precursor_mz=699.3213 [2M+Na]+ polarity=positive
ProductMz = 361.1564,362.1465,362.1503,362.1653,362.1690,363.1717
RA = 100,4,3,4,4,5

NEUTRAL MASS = 338.1664
FORMULA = C17H26N2O3S
PRECURSOR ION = C34H52N4NaO6S2+
RDBE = 6
INSTRUMENT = Bruker timsTOF Pro 2
COLLISION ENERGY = 60 eV
CCS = 259.7
